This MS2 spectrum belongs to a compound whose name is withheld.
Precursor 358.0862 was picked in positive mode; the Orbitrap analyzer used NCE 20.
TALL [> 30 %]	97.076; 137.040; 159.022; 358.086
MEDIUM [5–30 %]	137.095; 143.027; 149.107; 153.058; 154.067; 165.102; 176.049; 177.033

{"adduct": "[M+H]+", "formula": "C14H16FN3O5S", "rdbe": "8", "smiles": "Cc1cnn(C)c1S(=O)(=O)NCC(Oc1ccc(F)cc1)C(=O)O"}
